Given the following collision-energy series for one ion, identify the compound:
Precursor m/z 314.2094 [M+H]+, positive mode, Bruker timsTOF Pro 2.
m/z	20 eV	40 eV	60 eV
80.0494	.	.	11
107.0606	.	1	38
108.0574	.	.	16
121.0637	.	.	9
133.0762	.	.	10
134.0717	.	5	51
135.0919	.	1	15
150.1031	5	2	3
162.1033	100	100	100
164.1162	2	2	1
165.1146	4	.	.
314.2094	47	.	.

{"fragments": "162.1033 C9H12N3+; 134.0717 C7H8N3+; 133.0762 C8H9N2+; 108.0574 C5H6N3+; 107.0606 C6H7N2+", "formula": "C16H23N7", "smiles": "Cc1nc2n(n1)CC(NCc1cnc(N3CCCC3)nc1)CC2"}
